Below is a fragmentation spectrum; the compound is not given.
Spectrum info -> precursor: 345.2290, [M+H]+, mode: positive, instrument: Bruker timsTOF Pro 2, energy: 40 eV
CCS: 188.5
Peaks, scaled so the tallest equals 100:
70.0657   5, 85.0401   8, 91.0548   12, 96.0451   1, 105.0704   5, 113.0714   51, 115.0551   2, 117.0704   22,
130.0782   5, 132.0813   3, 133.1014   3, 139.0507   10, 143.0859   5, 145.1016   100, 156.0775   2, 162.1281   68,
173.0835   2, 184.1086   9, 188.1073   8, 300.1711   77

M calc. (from [M+H]+): 345.2290 - 1.0073 = 344.2217 Da
24 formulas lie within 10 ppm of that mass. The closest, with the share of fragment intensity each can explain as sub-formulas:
C12H28N10S -0.5 ppm, 78%
C19H28N4O2 +1.4 ppm, 100%
C9H26F2N10O2 +2.6 ppm, 67%
C12H25FN10O +5.9 ppm, 91%
The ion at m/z 156.0775 discriminates the candidates: C19H28N4O2 gives C6H10N3O2+, while C12H25FN10O offers no subformula.
Fragment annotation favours C19H28N4O2, with a +1.4 ppm error and RDBE of 8.
Interpretation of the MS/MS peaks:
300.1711 C17H22N3O2+, loss of dimethylamine or ethylamine (C2H7N)
184.1086 C8H14N3O2+, loss of C11H15N
162.1281 C11H16N+, loss of C8H13N3O2
145.1016 C11H13+, loss of C8H16N4O2
139.0507 C6H7N2O2+, loss of C13H22N2
117.0704 C9H9+, loss of C10H20N4O2
113.0714 C5H9N2O+, loss of C14H20N2O
91.0548 C7H7+, loss of C12H22N4O2; benzyl/tropylium
85.0401 C3H5N2O+, loss of C16H24N2O
Taken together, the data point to C(=O)(NCC)N1CCC(NC(=O)N2Cc3ccccc3C(C)(C)C2)C1 (C19H28N4O2).
